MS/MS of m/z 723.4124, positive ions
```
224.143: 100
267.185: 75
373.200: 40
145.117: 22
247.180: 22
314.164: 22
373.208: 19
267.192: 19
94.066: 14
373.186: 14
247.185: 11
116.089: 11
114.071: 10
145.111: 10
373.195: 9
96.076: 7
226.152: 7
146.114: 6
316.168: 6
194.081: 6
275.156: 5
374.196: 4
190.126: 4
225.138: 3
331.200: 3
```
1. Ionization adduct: [2M+Na]+
2. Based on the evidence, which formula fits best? C18H27FN4O2
3. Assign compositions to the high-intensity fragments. 247.180 C15H23N2O+; 116.089 C6H11FN+; 114.071 C6H9FN+
4. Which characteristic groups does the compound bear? amide; tertiary amine; pyrrolidine
5. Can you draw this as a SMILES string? Cc1nc(CN2CC(F)CC2CN(C)C(=O)CC2=CCCCC2)no1
6. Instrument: Bruker timsTOF Pro 2
7. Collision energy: 60 eV
8. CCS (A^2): 254.8
